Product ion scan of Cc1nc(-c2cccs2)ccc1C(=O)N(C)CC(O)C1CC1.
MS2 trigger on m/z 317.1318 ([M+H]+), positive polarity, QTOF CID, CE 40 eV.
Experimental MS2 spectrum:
Big peaks (> 30 %)	202.033 [C11H8NOS+],174.038 [C10H8NS+]
Mid-size peaks (5–30 %)	204.039,173.029 [C10H7NS+],147.027
Small peaks (≤ 5 %)	317.132 [C17H21N2O2S+],188.053,140.050
Collision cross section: 178.5
